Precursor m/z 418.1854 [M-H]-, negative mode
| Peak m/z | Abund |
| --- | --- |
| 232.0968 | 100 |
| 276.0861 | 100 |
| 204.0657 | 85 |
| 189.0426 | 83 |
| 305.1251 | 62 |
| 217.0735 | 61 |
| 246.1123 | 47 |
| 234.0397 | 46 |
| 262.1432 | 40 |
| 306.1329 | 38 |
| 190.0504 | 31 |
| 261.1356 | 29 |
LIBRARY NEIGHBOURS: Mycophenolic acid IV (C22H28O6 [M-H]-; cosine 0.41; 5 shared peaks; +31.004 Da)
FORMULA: C22H29NO7
PRECURSOR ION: C22H28NO7-
FRAGMENTS: 276.0861 C14H14NO5-; 204.0657 C11H10NO3-; 189.0426 C10H7NO3-
CLASS: Organic acids and derivatives > Carboxylic acids and derivatives > Amino acids, peptides, and analogues
GROUPS: carboxylic acid; lactam; methoxy; benzene ring; prenyl
SMILES: CCC(C)C(C(=O)O)N1Cc2c(OCC=C(C)C)c(C)c(OC)c(C(=O)O)c2C1=O
INSTRUMENT: Orbitrap ID-X
COLLISION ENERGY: NCE 20/30/60 merged
